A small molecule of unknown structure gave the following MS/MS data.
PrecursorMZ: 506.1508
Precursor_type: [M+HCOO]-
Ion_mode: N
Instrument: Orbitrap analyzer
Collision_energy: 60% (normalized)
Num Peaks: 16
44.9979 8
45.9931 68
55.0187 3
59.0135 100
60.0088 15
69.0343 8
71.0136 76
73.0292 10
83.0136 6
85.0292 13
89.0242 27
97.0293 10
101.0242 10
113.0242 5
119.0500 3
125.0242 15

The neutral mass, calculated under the [M+HCOO]- assumption, is 506.1508 - 44.9982 = 461.1526 Da.
Taking C19H27NO12 from the 127 candidates at 5 ppm (-1.6 ppm error, RDBE 7).
Reading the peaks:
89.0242 C3H5O3-, loss of C17H23NO11
71.0136 C3H3O2-, loss of C17H25NO12
60.0088 CH2NO2-, loss of C19H26O12
59.0135 C2H3O2-, loss of C18H25NO12; acetate or sugar cross-ring ion
45.9931 NO2-, loss of C20H28O12
Natural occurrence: Sagittaria trifolia
Solution: Thalictricoside (C19H27NO12), SMILES O=[N+]([O-])CCc1ccc(OC2OC(COC3OCC(O)C(O)C3O)C(O)C(O)C2O)cc1.
